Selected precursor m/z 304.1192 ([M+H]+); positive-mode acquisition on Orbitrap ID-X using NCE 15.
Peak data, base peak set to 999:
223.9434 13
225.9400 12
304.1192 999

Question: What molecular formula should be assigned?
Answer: C17H13N5O
